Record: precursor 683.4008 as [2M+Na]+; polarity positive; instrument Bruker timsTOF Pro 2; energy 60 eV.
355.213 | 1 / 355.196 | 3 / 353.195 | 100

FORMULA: C18H26N4O2
PRECURSOR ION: C36H52N8NaO4+
FRAGMENTS: 353.195 C18H26N4NaO2+
